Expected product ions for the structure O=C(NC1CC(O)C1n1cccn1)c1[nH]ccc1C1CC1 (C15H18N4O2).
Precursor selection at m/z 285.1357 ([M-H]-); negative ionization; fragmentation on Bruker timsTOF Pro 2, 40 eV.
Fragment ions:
mz <- c(67.0303, 78.0353, 80.0509, 106.0665, 107.0628, 131.0611, 134.0713, 149.0717, 158.0492, 175.0882, 199.0876)
abundance <- c(3, 2, 3, 100, 14, 13, 10, 20, 2, 22, 3)
CCS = 169.9
